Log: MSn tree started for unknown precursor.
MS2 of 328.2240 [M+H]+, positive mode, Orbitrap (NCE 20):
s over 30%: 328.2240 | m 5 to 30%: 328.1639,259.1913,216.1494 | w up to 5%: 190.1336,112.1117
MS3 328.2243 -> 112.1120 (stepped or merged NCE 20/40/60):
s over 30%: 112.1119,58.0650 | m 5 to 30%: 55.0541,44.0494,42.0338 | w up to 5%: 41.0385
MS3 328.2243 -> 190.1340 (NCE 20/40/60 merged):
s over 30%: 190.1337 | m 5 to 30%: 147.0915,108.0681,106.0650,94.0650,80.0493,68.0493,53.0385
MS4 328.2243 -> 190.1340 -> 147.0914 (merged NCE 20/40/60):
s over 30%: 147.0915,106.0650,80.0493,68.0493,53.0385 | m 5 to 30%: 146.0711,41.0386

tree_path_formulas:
C17H26N7+ -(C6H10N4)-> C11H16N3+ -(C2H5N)-> C9H11N2+
Q: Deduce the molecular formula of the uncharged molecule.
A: C17H25N7
Q: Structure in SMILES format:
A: Cc1nc(C2CC2)nc(N2CCN(CCn3ccnn3)CC2)c1C
